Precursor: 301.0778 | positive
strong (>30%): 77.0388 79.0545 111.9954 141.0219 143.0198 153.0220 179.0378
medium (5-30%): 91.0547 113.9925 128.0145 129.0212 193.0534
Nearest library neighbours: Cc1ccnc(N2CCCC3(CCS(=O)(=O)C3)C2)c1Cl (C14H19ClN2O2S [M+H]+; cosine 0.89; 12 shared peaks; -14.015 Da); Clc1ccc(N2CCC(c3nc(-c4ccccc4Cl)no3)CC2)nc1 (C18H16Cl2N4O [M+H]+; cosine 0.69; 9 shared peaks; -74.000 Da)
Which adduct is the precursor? [M+H]+
What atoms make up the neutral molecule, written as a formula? C13H17ClN2O2S
Annotate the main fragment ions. 193.0534 C10H10ClN2+, 179.0378 C9H8ClN2+, 153.0220 C7H6ClN2+, 141.0219 C6H6ClN2+, 111.9954 C5H3ClN+, 91.0547 C7H7+, 79.0545 C6H7+, 77.0388 C6H5+
Mass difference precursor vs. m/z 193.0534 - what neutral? C3H8O2S
Unsaturation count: 6
Structure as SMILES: O=S1(=O)CCC2(CCCN(c3ncccc3Cl)C2)C1
Instrument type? Bruker timsTOF Pro 2
Energy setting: 60 eV
Collision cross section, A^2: 158.7
